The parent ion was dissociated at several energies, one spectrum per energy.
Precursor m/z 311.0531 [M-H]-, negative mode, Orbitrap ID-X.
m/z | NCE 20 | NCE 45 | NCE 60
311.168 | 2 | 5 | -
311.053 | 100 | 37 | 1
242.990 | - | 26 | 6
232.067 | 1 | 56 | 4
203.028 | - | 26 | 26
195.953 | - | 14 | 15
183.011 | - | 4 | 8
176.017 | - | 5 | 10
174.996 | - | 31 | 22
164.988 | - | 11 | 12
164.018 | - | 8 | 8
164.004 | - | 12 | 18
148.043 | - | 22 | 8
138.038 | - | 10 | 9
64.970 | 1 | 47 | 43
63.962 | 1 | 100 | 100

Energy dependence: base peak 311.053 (C13H15N2O3S2-) at low CE -> 63.962 (O2S-) at high CE.
{"fragments": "242.990 C8H7N2O3S2-, 195.953 C7H2NO2S2-, 148.043 C5H10NO2S-, 64.970 HO2S-, 63.962 O2S-", "formula": "C13H16N2O3S2", "name": "N-cyclopentyl-3-methyl-2-oxo-2,3-dihydro-1,3-benzothiazole-6-sulfonamide", "smiles": "Cn1c(=O)sc2cc(S(=O)(=O)NC3CCCC3)ccc21"}
